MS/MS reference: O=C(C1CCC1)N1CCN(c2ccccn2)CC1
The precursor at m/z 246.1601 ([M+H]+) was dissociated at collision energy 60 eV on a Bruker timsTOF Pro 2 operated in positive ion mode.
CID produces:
78.034 1.00 C5H4N+
80.049 0.08 C5H6N+
94.065 0.21 C6H8N+
95.061 0.09 C5H7N2+
98.059 0.03 C5H8NO+
104.051 0.12 C7H6N+
105.047 0.02 C6H5N2+
107.060 0.05 C6H7N2+
119.061 0.10 C7H7N2+
121.076 0.94 C7H9N2+
122.075 0.04 C8H10O+
147.092 0.07 C9H11N2+
Ion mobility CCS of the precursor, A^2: 156.3
